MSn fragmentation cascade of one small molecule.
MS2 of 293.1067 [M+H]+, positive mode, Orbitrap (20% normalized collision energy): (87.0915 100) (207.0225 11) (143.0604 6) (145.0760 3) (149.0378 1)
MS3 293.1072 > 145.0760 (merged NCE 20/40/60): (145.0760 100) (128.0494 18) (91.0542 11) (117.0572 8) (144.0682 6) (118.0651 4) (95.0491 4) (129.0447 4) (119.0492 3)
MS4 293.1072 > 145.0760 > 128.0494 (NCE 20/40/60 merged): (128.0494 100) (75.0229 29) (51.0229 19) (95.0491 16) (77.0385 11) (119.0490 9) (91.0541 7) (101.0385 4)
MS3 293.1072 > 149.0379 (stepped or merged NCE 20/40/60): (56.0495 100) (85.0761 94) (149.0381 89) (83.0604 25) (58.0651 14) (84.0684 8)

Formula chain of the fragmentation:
C13H17N4O2S+ -(C4H8N2O2S)-> C9H9N2+ -(H3N)-> C9H6N+
C13H17N4O2S+ -(C9H8N2)-> C4H9N2O2S+
1. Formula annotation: C13H16N4O2S
2. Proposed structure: O=S(=O)(Nc1cccc2cccnc12)N1CCNCC1
